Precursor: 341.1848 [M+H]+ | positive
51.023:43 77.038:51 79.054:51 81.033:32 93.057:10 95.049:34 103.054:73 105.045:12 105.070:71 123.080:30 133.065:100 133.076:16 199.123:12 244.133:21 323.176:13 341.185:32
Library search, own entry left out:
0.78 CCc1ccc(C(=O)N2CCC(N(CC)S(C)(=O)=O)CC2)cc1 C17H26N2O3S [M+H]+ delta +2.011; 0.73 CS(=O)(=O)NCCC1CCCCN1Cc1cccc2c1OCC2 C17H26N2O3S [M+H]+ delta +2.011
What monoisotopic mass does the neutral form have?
340.1787
From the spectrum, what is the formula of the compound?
C20H24N2O3
Note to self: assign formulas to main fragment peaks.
133.065 C9H9O+, 105.070 C8H9+, 103.054 C8H7+, 79.054 C6H7+, 77.038 C6H5+
Precursor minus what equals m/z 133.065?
C11H16N2O2
Are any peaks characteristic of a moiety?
77.038 = phenyl
Tentative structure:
Cc1cc(C)cc(C(=O)N2CCCC(C(=O)NCc3ccco3)C2)c1
Chemical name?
1-(3,5-DIMETHYLBENZOYL)-N-[(FURAN-2-YL)METHYL]PIPERIDINE-3-CARBOXAMIDE
Which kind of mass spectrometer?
Orbitrap ID-X, MSn scans merged into one pseudo-MS2
Which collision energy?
merged NCE 20/30/40/60
